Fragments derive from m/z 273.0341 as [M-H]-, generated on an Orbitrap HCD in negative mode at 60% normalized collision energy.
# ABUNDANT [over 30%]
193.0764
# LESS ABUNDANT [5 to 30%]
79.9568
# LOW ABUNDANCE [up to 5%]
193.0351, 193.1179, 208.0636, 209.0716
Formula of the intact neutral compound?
C13H10N2O3S
Key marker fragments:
79.9568 = SO3 radical anion
Proper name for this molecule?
Ensulizole
Compound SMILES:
O=S(=O)(O)c1ccc2nc(-c3ccccc3)[nH]c2c1
